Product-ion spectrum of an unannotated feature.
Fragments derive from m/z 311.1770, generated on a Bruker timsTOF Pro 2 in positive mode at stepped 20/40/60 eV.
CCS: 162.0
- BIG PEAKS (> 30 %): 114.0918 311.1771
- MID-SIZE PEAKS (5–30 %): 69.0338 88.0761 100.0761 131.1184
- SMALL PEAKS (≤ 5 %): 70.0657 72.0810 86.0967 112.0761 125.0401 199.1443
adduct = [M+H]+
neutral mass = 310.1693
fragments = 199.1443 C10H19N2O2+; 131.1184 C6H15N2O+; 125.0401 C7H6FO+; 114.0918 C6H12NO+; 100.0761 C5H10NO+; 88.0761 C4H10NO+; 72.0810 C4H10N+; 69.0338 C4H5O+
diagnostic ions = 100.0761 = methylene-morpholinium
formula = C16H23FN2O3
groups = amide; tertiary amine; benzene ring; morpholine; aryl fluoride
smiles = CN1CCOC(CNC(=O)CCCOc2cccc(F)c2)C1
